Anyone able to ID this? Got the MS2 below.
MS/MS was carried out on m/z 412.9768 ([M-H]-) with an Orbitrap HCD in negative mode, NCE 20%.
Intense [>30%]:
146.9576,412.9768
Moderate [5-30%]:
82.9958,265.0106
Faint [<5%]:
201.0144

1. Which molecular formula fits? C15H14N2O4S4
2. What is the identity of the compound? N-{2-methyl-6-[(2-thienylsulfonyl)amino]phenyl}-2-thiophenesulfonamide
3. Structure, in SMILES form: Cc1cccc(NS(=O)(=O)c2cccs2)c1NS(=O)(=O)c1cccs1
